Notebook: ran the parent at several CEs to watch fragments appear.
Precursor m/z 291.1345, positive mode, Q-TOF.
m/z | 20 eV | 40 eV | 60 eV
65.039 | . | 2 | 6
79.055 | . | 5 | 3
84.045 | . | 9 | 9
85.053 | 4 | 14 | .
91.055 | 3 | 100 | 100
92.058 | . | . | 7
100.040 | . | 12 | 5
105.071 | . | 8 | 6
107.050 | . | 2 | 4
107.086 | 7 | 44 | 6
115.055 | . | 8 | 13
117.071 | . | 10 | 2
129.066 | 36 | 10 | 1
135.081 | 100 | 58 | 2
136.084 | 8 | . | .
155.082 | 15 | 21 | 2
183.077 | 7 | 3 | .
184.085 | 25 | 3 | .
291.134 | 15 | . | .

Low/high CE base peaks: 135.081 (C9H11O+) / 91.055 (C7H7+).
Q: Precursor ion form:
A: [M+H]+
Q: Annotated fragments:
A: 184.085 C8H12N2O3+; 155.082 C7H11N2O2+; 135.081 C9H11O+; 129.066 C5H9N2O2+; 115.055 C9H7+; 107.086 C8H11+; 100.040 C4H6NO2+; 91.055 C7H7+
Q: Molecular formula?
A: C15H18N2O4
Q: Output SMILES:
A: Cc1ccc(OC(C)C(=O)N2CC3(CNC(=O)O3)C2)cc1
